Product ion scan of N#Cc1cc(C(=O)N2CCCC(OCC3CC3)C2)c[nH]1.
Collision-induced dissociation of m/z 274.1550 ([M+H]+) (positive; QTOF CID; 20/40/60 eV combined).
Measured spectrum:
W, ≤ 5 %: [173.071 [C10H9N2O+]]
M, 5–30 %: [91.030 [C5H3N2+],102.092 [C5H12NO+],202.098 [C11H12N3O+],274.156 [C15H20N3O2+]]
S, > 30 %: [84.081 [C5H10N+],119.024 [C6H3N2O+],220.109 [C11H14N3O2+]]
